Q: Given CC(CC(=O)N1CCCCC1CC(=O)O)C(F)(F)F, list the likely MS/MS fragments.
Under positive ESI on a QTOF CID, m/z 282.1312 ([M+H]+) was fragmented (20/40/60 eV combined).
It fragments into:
Mz = [71.030,84.081,91.036,139.037,144.103,222.111,264.121,282.131]
relInt = [3,100,18,6,23,66,25,10]
